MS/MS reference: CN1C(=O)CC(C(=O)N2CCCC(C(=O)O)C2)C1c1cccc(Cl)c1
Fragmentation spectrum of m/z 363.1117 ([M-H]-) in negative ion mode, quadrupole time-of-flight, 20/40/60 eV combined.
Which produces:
strong (>30%): 166.0879 [C9H12NO2-] 319.1218 [C17H20ClN2O2-] 363.1112 [C18H20ClN2O4-]
medium (5-30%): 128.0726 [C6H10NO2-] 262.1000 [C15H17ClNO-]
weak (<5%): 98.0234 [C4H4NO2-] 151.0290
